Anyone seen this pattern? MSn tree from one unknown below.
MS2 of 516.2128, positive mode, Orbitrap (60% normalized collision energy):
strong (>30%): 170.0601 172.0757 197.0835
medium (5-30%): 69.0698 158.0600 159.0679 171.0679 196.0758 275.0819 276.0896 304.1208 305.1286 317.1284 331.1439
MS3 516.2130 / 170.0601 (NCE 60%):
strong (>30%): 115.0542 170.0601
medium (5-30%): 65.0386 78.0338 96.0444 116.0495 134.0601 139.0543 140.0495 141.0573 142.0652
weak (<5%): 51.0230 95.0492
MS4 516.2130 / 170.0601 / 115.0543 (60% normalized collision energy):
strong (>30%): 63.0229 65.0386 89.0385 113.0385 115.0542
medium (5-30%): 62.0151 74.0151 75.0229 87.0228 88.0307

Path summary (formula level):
C29H30N3O6+, minus C18H22N2O5 gives C11H8NO+, minus C2HNO gives C9H7+
{"adduct": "[M]+", "formula": "C29H30N3O6+", "smiles": "C(CCC[n+]1c(C=CC=C2Oc3ccccc3N2CC)oc2ccccc21)CC(=O)ON1C(=O)CCC1=O", "name": "CY2-SE"}
